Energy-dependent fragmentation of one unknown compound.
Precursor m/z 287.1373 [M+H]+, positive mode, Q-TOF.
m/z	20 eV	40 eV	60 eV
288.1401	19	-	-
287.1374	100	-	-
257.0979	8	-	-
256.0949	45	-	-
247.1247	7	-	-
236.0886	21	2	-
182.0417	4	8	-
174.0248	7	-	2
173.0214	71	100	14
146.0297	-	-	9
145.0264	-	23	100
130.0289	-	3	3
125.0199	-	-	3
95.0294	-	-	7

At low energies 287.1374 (C14H18F3N2O+) dominates the spectrum; 145.0264 (C7H4F3+) does so at high energies.
{"fragments": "256.0949 C13H13F3NO+, 236.0886 C13H12F2NO+, 173.0214 C8H4F3O+, 145.0264 C7H4F3+", "formula": "C14H17F3N2O", "smiles": "C1CN(C(=O)c2ccccc2C(F)(F)F)CCC1NC"}
